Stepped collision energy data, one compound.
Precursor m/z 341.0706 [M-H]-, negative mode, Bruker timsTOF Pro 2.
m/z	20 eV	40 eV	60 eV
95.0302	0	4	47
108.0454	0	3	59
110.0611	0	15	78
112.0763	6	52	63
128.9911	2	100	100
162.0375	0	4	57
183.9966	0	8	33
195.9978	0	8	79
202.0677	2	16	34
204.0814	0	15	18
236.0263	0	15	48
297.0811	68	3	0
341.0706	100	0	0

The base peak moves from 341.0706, C15H15ClFN2O4-, at the lowest energy to 128.9911, C6H3ClF-, at the highest.
Q: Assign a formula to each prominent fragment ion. 297.0811 C14H15ClFN2O2-, 202.0677 C12H9FNO-, 195.9978 C9H4ClFNO-, 183.9966 C8H4ClFNO-, 128.9911 C6H3ClF-, 112.0763 C6H10NO-, 110.0611 C6H8NO-, 108.0454 C6H6NO-. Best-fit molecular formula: C15H16ClFN2O4. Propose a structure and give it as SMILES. CNC(=O)C1CCC(C(=O)O)N(C(=O)c2ccc(F)c(Cl)c2)C1.
